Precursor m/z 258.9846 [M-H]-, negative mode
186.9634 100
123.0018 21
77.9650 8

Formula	C8H8N2O4S2
Precursor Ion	C8H7N2O4S2-
Fragments	186.9634 C5H3N2O2S2-, 77.9650 NO2S-
Smiles	c1csc(C#N)c1S(=O)(=O)NCCC(=O)O
Instrument	Orbitrap ID-X
Collision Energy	30% (normalized)
